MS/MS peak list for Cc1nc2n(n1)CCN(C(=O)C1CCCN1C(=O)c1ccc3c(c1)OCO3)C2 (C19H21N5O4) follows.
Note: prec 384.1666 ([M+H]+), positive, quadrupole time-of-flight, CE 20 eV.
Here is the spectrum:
**ABUNDANT, above 30% of base peak** 149.0240, 218.0819, 246.0768
**LESS ABUNDANT, 5-30%** 384.1673
